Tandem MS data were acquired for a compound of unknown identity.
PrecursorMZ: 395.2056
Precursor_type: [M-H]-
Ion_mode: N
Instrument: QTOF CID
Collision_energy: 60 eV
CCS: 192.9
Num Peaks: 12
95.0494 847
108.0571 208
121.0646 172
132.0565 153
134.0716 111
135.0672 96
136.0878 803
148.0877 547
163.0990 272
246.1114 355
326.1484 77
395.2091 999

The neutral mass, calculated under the [M-H]- assumption, is 395.2056 + 1.0073 = 396.2129 Da.
Taking C20H27F3N4O from the 70 candidates at 10 ppm (-2.1 ppm error, RDBE 8).
My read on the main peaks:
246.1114 C12H15F3NO-, loss of C8H11N3
163.0990 C8H11N4-, loss of C12H15F3O
148.0877 C8H10N3-, loss of C12H16F3NO
136.0878 C7H10N3-, loss of C13H16F3NO
132.0565 C7H6N3-, loss of C13H20F3NO
108.0571 C5H6N3-, loss of C15H20F3NO
95.0494 C6H7O-, loss of C14H19F3N4
It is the C20H27F3N4O compound drawn as Cc1nc(C2CCCN(C(=O)C34CC5CC(C3)CC(C(F)(F)F)(C5)C4)C2)n[nH]1.
